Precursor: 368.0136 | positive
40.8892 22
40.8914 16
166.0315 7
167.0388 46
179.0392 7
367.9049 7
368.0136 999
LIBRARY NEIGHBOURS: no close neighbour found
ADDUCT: [M+H]+
FORMULA: C14H11Cl2N5OS
PRECURSOR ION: C14H12Cl2N5OS+
FRAGMENTS: 167.0388 C6H7N4S+
RDBE: 11
SMILES: Cc1cc(SCC(=O)Nc2c(Cl)cccc2Cl)n2cnnc2n1
INSTRUMENT: Orbitrap ID-X
COLLISION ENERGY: NCE 20
